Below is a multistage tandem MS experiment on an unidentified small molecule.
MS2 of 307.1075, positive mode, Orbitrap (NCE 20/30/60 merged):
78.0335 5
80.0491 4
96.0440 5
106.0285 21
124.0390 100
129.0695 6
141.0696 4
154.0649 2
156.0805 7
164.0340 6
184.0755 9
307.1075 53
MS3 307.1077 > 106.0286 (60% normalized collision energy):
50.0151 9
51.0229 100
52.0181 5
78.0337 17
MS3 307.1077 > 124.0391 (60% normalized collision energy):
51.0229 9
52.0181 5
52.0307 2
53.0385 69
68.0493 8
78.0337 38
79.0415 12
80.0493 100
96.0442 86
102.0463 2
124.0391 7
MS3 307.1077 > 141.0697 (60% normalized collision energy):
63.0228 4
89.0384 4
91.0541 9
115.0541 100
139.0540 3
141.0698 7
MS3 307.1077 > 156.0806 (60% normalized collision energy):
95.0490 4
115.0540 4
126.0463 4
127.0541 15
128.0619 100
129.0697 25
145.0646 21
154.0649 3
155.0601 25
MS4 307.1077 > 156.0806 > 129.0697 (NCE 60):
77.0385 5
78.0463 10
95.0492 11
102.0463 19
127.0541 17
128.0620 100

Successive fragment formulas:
C18H15N2O3+ -(C12H11NO2)-> C6H4NO+
C18H15N2O3+ -(C12H9NO)-> C6H6NO2+
C18H15N2O3+ -(C7H5NO3)-> C11H10N+ -(CHN)-> C10H9+
- What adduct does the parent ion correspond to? [M+H]+
- Composition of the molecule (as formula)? C18H14N2O3
- Predicted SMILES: O=C(COC(=O)c1cccnc1)Nc1ccc2ccccc2c1
- Can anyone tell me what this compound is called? 2-(naphthalen-2-ylamino)-2-oxoethyl pyridine-3-carboxylate
